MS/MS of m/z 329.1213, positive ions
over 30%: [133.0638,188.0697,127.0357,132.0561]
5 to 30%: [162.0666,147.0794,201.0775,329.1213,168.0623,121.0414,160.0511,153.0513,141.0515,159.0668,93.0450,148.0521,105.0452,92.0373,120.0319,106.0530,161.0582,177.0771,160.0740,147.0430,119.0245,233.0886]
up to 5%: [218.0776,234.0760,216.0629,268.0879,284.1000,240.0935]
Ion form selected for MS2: [M+H]+. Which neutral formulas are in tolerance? C11H19ClF6N2 (-0.2 ppm), C17H14F2N4O (+1.4 ppm), C14H20F4O2S (+6.1 ppm), C12H23ClFN2O3P (+6.5 ppm); 63 CHNOPSFCl formulas within 10 ppm. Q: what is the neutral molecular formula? C17H14F2N4O. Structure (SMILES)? Cc1nnc2ccc(C(=O)NC3CC3c3c(F)cccc3F)cn12. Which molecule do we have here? N-[(1R,2S)-2-(2,6-difluorophenyl)cyclopropyl]-3-methyl-[1,2,4]triazolo[4,3-a]pyridine-6-carboxamide. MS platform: Bruker timsTOF Pro 2. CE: 40 eV. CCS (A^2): 175.3.
